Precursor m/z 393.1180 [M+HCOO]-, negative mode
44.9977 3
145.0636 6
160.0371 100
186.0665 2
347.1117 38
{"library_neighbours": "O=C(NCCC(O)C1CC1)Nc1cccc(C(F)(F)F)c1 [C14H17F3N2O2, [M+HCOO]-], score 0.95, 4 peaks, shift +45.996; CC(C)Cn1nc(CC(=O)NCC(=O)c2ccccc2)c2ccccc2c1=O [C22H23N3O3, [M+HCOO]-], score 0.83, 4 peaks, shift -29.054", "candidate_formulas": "C17H15F3N4O (0.0 ppm), C9H22FN4O7P (-3.5 ppm), C10H12F4N10 (+4.4 ppm), C9H22F2N6O2S2 (-4.5 ppm), C14H17ClN8O (-4.6 ppm); 46 CHNOPSFCl formulas within 5 ppm", "formula": "C17H15F3N4O", "fragments": "347.1117 C17H14F3N4O-", "name": "N-(1,2-dimethyl-1H-benzimidazol-5-yl)-N'-[3-(trifluoromethyl)phenyl]urea", "smiles": "Cc1nc2cc(NC(=O)Nc3cccc(C(F)(F)F)c3)ccc2n1C", "instrument": "Orbitrap ID-X", "collision_energy": "NCE 15/20/60 merged"}
